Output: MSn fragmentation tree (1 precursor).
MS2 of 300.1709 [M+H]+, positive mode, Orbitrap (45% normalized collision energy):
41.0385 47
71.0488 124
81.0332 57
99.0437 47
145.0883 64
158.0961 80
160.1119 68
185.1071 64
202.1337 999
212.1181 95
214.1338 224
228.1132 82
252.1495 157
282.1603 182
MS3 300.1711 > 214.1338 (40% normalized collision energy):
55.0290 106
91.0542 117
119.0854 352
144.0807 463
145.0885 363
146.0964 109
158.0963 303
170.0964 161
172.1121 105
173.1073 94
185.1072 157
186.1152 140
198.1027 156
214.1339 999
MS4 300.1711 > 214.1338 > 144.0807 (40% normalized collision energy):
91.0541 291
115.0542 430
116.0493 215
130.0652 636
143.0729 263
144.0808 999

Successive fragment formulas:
C17H22N3O2+ -(C4H6O2)-> C13H16N3+
MolecularFormula: C17H21N3O2
SMILES: n1[nH]c(-c2cc(C)c(C)cc2C)cc1NC(=O)C1CCOC1
